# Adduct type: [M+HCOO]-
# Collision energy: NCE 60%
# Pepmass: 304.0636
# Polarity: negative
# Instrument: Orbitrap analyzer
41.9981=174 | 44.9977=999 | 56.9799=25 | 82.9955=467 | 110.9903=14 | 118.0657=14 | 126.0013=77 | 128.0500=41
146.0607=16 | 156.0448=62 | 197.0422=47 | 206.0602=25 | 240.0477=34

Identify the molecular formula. C14H13NO2S
Exercise: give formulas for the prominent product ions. 240.0477 C14H10NOS-, 156.0448 C10H6NO-, 128.0500 C9H6N-, 126.0013 C5H4NOS-, 82.9955 C4H3S-, 41.9981 CNO-
Can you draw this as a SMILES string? C1(NC(=O)c2ccsc2)c2ccccc2CC1O
